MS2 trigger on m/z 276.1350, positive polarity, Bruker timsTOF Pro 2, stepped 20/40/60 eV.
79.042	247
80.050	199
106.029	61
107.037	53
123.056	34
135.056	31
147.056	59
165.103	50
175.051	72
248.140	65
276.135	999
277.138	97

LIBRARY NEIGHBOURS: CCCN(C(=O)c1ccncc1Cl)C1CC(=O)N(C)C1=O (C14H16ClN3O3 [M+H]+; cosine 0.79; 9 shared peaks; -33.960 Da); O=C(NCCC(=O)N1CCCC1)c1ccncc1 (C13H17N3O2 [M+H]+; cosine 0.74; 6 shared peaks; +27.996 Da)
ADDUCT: [M+H]+
NEUTRAL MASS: 275.1270
FORMULA: C14H17N3O3
FRAGMENTS: 175.051 C9H7N2O2+, 80.050 C5H6N+, 79.042 C5H5N+
RDBE: 8
GROUPS: amide, imide, pyridine
SMILES: CCCN(C(=O)c1ccncc1)C1CC(=O)N(C)C1=O
